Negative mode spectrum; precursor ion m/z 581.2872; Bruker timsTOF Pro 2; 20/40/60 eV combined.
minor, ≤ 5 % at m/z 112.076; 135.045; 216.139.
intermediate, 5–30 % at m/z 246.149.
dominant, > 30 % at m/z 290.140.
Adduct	[2M-H]-
Formula	C16H21NO4
Fragments	290.140 C16H20NO4-; 246.149 C15H20NO2-
Groups	carboxylic acid; amide; benzene ring
Smiles	C1COCCC1CC(=O)NCCc1ccc(C(=O)O)cc1
